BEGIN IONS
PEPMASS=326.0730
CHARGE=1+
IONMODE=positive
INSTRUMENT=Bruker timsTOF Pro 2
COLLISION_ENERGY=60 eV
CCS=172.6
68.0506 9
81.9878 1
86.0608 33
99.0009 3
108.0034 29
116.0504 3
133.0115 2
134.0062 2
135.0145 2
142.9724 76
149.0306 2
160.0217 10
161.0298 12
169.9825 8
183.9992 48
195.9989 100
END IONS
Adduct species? [M+H]+
Formula: C14H16ClN3O2S
Connectivity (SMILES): O=C(NCCc1nc2cc(Cl)ccc2s1)C1CC(O)CN1
So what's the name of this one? N-[2-(5-chloro-1,3-benzothiazol-2-yl)ethyl]-4-hydroxypyrrolidine-2-carboxamide
